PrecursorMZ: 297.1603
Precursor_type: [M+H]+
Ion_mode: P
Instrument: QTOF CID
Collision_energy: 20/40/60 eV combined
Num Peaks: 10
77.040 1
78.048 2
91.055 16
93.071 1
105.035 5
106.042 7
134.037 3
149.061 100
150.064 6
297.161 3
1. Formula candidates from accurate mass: C18H20N2O2 (+1.8 ppm), C16H25O3P (-3.7 ppm), C10H25ClN6S (-6.7 ppm); 24 CHNOPSFCl formulas within 10 ppm
2. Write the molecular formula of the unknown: C18H20N2O2
3. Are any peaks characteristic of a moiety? 105.035 = benzoyl
4. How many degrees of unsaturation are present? 10
5. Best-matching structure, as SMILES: COc1ccc(C)cc1C(=O)N(Cc1ccccn1)C1CC1
